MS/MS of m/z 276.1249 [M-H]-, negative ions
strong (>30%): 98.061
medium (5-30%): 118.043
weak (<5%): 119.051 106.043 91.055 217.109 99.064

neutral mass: 277.1314
formula: C15H19NO4
precursor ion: C15H18NO4-
rdbe: 7
smiles: COc1cc(C(=O)O)ccc1CCNC(=O)C1(C)CC1
name: 3-methoxy-4-{2-[(1-methylcyclopropyl)formamido]ethyl}benzoic acid
instrument: Bruker timsTOF Pro 2
collision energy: 60 eV
ccs: 178.9
